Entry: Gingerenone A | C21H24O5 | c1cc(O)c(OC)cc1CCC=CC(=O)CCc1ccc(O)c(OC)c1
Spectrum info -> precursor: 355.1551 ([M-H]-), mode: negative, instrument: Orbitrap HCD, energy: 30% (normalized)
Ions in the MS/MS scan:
355.156 <2.5%> [C21H23O5-]
233.118 <10.3%> [C14H17O3-]
219.102 <100.0%> [C13H15O3-]
204.079 <5.1%> [C12H12O3-]
121.029 <7.0%> [C7H5O2-]
83.050 <75.0%> [C5H7O-]
